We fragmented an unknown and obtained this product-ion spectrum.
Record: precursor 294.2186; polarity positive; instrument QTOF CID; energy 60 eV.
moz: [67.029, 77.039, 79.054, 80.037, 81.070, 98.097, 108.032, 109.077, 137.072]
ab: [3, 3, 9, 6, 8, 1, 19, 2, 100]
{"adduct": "[M+H]+", "formula": "C16H27N3O2", "name": "N-[4-(propan-2-yloxy)cyclohexyl]-3-propyl-1H-pyrazole-5-carboxamide", "smiles": "C1(NC(=O)c2cc(CCC)n[nH]2)CCC(OC(C)C)CC1"}
